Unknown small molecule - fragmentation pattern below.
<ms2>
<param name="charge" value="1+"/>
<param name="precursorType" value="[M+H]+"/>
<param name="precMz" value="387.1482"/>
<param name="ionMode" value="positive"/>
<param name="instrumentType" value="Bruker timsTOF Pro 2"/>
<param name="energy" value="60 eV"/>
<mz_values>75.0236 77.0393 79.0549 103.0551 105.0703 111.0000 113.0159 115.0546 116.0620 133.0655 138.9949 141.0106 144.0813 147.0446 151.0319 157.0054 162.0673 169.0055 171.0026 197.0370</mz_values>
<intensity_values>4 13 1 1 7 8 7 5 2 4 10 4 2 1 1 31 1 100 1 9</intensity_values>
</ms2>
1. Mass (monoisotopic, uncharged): 386.1397
2. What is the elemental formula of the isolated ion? C21H24ClN2O3+
3. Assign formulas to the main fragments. 197.0370 C10H10ClO2+; 169.0055 C8H6ClO2+; 157.0054 C7H6ClO2+; 138.9949 C7H4ClO+; 77.0393 C6H5+
4. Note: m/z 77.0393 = C6H5+
5. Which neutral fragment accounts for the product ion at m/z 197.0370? C11H14N2O
6. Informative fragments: 77.0393 = phenyl
7. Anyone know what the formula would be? C21H23ClN2O3
8. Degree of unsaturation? 11
9. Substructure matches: amide, aniline nitrogen, benzene ring, aryl chloride
10. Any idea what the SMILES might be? CC1CC(C(N)=O)c2ccccc2N1Cc1cc(Cl)c2c(c1)OCCCO2
